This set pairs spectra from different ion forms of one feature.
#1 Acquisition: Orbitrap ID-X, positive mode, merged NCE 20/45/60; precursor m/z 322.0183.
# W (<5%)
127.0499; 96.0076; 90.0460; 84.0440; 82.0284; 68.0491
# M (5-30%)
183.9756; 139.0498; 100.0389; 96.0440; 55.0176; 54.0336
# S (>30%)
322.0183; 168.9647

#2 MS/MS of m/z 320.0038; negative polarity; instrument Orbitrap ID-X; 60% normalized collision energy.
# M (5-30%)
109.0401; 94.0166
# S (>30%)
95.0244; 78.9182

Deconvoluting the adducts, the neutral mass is 321.0110 from 322.0183 as [M+H]+; 321.0111 from 320.0038 as [M-H]-.
FORMULA	C13H12BrN3O2
FRAGMENTS	from the [M+H]+ precursor, 183.9756 C7H7BrN+, 168.9647 C7H6Br+, 139.0498 C6H7N2O2+, 90.0460 C7H6+
SMILES	Brc1cccc(CNC(=O)c2cnc(OC)nc2)c1
NAME	N-[(3-BROMOPHENYL)METHYL]-2-METHOXYPYRIMIDINE-5-CARBOXAMIDE
